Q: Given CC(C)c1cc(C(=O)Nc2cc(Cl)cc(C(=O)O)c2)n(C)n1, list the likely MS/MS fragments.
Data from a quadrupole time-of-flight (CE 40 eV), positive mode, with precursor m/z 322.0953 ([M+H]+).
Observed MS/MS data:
m/z (Th)	83.0605	109.0400	123.0925	125.1080	149.0712	151.0874	154.9898	170.0013	179.9847	197.9957	262.0384	280.0479	304.0850
intensity	100	63	9	20	6	85	7	33	10	16	36	12	10
annotation	C4H7N2+	C5H5N2O+	C7H11N2+	C7H13N2+	C8H9N2O+	C8H11N2O+	C7H4ClO2+	C7H5ClNO2+	C8H3ClNO2+	C8H5ClNO3+	C12H9ClN3O2+	C12H11ClN3O3+	C15H15ClN3O2+
